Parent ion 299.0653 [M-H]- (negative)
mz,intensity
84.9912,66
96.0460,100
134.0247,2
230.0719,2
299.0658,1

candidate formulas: C13H11F3N2O3 (+1.3 ppm), C10H13ClN6O3 (-4.0 ppm), C21H10F2 (-8.3 ppm); 54 CHNOPSFCl formulas within 10 ppm
formula: C13H11F3N2O3
precursor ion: C13H10F3N2O3-
fragments: 96.0460 C5H6NO-; 84.9912 CF3O-
rdbe: 8
smiles: Cc1nc(C)c(C(=O)Nc2ccc(OC(F)(F)F)cc2)o1
instrument: Bruker timsTOF Pro 2
collision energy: 40 eV
ccs: 165.9
